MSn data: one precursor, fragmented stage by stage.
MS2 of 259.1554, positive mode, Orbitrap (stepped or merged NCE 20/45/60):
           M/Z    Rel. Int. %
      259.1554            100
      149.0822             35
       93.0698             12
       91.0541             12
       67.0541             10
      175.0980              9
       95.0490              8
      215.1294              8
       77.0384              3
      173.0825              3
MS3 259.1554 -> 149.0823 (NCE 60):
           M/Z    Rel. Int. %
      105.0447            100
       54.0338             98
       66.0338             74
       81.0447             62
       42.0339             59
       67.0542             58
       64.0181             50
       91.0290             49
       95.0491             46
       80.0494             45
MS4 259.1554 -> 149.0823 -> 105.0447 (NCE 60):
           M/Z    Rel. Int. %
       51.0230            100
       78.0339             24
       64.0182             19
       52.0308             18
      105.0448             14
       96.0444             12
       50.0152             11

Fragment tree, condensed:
C14H19N4O+ -(C7H10O)-> C7H9N4+ -(CH4N2)-> C6H5N2+
Adduct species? [M+H]+. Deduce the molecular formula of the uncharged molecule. C14H18N4O. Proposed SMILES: Cc1nnc(N2C3CCC2CC(O)C3)c(C#N)c1C.
